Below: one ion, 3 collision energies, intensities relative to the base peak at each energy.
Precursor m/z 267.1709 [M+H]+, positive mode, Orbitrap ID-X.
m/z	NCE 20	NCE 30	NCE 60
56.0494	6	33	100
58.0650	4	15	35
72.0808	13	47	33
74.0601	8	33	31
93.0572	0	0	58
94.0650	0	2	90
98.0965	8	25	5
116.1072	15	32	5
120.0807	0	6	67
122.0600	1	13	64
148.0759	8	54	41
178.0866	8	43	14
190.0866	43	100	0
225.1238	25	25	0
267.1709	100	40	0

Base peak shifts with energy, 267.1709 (C14H23N2O3+) first, then 56.0494 (C3H6N+) at the top of the ramp.
FRAGMENTS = 225.1238 C11H17N2O3+; 190.0866 C11H12NO2+; 178.0866 C10H12NO2+; 148.0759 C9H10NO+; 122.0600 C7H8NO+; 120.0807 C8H10N+; 116.1072 C6H14NO+; 98.0965 C6H12N+
FORMULA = C14H22N2O3
NAME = practolol
SMILES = CC(=O)Nc1ccc(OCC(O)CNC(C)C)cc1
